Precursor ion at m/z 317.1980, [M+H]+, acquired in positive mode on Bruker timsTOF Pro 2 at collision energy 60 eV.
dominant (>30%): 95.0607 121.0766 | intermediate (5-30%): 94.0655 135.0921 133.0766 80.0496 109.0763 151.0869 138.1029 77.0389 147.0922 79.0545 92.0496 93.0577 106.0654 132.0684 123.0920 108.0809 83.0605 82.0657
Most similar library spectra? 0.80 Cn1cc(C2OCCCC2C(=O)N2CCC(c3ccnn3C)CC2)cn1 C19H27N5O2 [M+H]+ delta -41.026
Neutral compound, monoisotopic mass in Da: 316.1899
Molecular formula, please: C17H24N4O2
Formula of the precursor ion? C17H25N4O2+
Substructures: alcohol, tertiary amine, pyrrolidine, pyrazole
Structure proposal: Cn1cc(C2CN(Cc3noc4c3CCCC4)CC2CO)cn1
